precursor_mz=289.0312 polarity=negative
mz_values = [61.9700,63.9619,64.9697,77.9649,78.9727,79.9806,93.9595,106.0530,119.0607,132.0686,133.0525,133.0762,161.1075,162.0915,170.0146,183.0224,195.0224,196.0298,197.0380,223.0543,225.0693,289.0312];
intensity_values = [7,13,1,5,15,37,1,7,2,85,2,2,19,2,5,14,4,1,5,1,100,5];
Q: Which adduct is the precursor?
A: [M-H]-
Q: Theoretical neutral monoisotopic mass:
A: 290.0395
Q: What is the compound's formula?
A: C10H14N2O4S2
Q: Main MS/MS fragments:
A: 225.0693 C10H13N2O2S-; 79.9806 H2NO2S-; 78.9727 HNO2S-
Q: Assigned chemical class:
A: Sulfanilides
Q: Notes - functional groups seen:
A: aniline nitrogen, sulfonamide, benzene ring
Q: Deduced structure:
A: NS(=O)(=O)c1ccc(N2CCCCS2(=O)=O)cc1
Q: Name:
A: sultiame
Q: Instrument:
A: Orbitrap ID-X
Q: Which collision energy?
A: NCE 45
